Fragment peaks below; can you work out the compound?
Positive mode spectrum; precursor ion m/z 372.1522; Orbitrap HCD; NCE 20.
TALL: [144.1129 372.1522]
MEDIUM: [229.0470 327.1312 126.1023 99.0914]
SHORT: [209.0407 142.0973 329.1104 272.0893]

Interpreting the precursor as [M+H]+ gives M = 372.1522 - 1.0073, i.e. 371.1449 Da.
Formula: C17H20F3N3O3, -2.0 ppm, RDBE 8 (one of 43 candidates at 5 ppm).
Can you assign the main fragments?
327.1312 C16H18F3N2O2+, loss of formamide (or NH3 + CO) (CH3NO)
229.0470 C11H8F3O2+, loss of C6H13N3O
209.0407 C11H7F2O2+, loss of C6H14FN3O
144.1129 C6H14N3O+, loss of C11H7F3O2
142.0973 C6H12N3O+, loss of C11H9F3O2
126.1023 C6H12N3+, loss of C11H9F3O3
99.0914 C5H11N2+, loss of C12H10F3NO3
Substructure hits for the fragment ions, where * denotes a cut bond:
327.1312 *CN1CCN(C(=O)C2CC2c2ccc(OC(F)(F)F)cc2)CC1
229.0470 *C(=O)C1CC1c1ccc(OC(F)(F)F)cc1
144.1129 *N1CCN(CC(N)=O)CC1
142.0973 *N1CCN(CC(N)=O)CC1
So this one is 2-{4-[(1R,2R)-2-[4-(trifluoromethoxy)phenyl]cyclopropanecarbonyl]piperazin-1-yl}acetamide, C17H20F3N3O3, with SMILES NC(=O)CN1CCN(C(=O)C2CC2c2ccc(OC(F)(F)F)cc2)CC1.
No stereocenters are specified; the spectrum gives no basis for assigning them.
